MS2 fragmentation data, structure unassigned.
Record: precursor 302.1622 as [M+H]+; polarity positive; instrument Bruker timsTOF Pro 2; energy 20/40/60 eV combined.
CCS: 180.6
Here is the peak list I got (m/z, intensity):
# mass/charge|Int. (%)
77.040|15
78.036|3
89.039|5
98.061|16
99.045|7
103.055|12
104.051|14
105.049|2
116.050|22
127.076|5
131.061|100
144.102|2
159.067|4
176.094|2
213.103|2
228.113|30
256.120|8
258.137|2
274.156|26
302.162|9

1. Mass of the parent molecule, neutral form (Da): 301.1539
2. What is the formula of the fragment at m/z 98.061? C5H8NO+
3. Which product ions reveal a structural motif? 77.040 = phenyl
4. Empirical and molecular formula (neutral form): C15H19N5O2
5. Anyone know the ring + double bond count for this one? 9
6. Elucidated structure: O(CC)C1CC(C(=O)NCc2ccc(-c3nnn[nH]3)cc2)C1
